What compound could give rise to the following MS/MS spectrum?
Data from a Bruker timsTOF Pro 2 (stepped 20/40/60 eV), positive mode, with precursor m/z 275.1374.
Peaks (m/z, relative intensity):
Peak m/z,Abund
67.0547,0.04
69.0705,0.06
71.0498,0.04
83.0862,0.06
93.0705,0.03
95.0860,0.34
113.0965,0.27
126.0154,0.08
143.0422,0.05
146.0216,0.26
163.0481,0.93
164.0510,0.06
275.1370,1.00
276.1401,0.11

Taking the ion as [M+H]+, the neutral mass is 275.1374 - 1.0073 = 274.1301 Da.
10 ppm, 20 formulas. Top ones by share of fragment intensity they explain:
C8H15FN8O2 -0.3 ppm, 38%
C13H17F3N2O +3.0 ppm, 93%
C11H14N8O +3.9 ppm, 89%
C10H18N4O5 +8.8 ppm, 87%
The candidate C13H17F3N2O wins on explained fragment intensity; error +3.0 ppm, RDBE 5.
Sub-formulas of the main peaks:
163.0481 C6H6F3N2+, loss of C7H12O
146.0216 C6H3F3N+, loss of C7H15NO
126.0154 C6H2F2N+, loss of C7H16FNO
113.0965 C7H13O+, loss of C6H5F3N2
95.0860 C7H11+, loss of C6H7F3N2O
83.0862 C6H11+, loss of C7H7F3N2O
71.0498 C4H7O+, loss of C9H11F3N2
69.0705 C5H9+, loss of C8H9F3N2O
67.0547 C5H7+, loss of C8H11F3N2O
Bond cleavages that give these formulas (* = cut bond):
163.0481 *Nc1ccc(C(F)(F)F)cn1
146.0216 *c1ccc(C(F)(F)F)cn1
113.0965 *C(C)C1CCOCC1
71.0498 *CCOCC*
Answer: N-[1-(oxan-4-yl)ethyl]-5-(trifluoromethyl)pyridin-2-amine; C13H17F3N2O; CC(Nc1ccc(C(F)(F)F)cn1)C1CCOCC1
